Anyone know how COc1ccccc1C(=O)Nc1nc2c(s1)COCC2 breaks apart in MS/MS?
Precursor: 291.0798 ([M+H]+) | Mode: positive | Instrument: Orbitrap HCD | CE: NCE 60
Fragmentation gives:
{"peaks": [[135.0437, 100], [95.0488, 38], [79.0539, 9], [105.0444, 7], [92.0254, 6], [77.0383, 4], [53.0384, 3], [105.0332, 2]]}
